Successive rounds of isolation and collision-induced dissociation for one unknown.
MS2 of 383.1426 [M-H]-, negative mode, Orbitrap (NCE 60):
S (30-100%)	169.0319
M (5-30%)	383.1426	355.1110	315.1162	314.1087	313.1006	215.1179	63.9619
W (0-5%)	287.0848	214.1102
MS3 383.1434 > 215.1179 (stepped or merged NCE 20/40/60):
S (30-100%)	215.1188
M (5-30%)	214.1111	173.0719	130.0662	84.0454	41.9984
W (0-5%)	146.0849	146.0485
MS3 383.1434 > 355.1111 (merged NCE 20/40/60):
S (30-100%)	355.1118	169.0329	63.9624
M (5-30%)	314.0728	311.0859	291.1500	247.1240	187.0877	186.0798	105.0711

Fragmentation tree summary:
C21H23N2O3S- -(C8H8O2S)-> C13H15N2O-
C21H23N2O3S- -(C2H4)-> C19H19N2O3S-
formula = C21H24N2O3S
smiles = c1c(S(=O)(=O)Nc2ccc3c(c2)CCCN3C(=O)C2CC2)ccc(C)c1C
